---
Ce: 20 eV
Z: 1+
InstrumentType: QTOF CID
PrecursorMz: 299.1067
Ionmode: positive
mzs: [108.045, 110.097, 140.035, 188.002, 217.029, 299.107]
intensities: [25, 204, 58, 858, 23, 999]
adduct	[M+H]+
formula	C13H18N2O4S
smiles	Cn1cc(S(=O)(=O)N2CC3CCCC3C2)cc1C(=O)O
name	1-methyl-4-{octahydrocyclopenta[c]pyrrole-2-sulfonyl}-1H-pyrrole-2-carboxylic acid
